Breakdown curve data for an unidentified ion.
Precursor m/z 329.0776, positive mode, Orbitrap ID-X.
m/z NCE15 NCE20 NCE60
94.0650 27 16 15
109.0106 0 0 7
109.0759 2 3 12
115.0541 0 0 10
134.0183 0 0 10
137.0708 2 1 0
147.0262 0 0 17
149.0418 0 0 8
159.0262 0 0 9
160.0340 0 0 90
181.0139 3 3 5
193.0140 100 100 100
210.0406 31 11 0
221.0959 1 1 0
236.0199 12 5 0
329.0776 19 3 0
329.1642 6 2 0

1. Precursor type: [M+H]+
2. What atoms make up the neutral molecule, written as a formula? C17H16N2OS2
3. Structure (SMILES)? O=C(NCCc1ccc(-c2cccs2)s1)Nc1ccccc1
4. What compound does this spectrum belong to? 3-(2-{[2,2'-bithiophene]-5-yl}ethyl)-1-phenylurea
